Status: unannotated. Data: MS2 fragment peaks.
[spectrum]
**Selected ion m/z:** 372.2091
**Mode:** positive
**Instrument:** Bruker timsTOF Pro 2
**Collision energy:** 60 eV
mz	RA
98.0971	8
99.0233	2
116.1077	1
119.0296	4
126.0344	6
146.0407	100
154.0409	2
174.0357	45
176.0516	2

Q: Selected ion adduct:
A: [M+H]+
Q: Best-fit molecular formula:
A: C21H26FN3O2
Q: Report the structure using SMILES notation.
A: O=C(c1cnc2ccc(F)cc2c1)N1CCC(OCCN2CCCC2)CC1
